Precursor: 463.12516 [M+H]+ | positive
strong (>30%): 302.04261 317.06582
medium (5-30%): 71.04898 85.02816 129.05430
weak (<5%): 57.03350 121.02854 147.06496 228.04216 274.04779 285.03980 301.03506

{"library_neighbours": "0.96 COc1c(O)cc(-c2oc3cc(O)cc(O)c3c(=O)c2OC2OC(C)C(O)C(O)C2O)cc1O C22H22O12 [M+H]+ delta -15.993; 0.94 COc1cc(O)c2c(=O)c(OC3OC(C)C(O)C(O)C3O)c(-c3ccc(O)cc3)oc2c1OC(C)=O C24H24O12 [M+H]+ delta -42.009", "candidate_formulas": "C13H22ClF3N8O3S (+0.6 ppm), C22H22O11 (+3.6 ppm), C19H17F3N8OS (-4.2 ppm); 187 CHNOPSFCl formulas within 5 ppm", "formula": "C22H22O11", "fragments": "317.06582 C16H13O7+, 302.04261 C15H10O7+, 71.04898 C4H7O+", "class": "Phenylpropanoids and polyketides > Flavonoids > Flavonoid glycosides", "smiles": "COc1cc(O)c2c(=O)c(OC3OC(C)C(O)C(O)C3O)c(-c3ccc(O)cc3)oc2c1O", "instrument": "Orbitrap ID-X", "collision_energy": "merged NCE 15/20/60"}
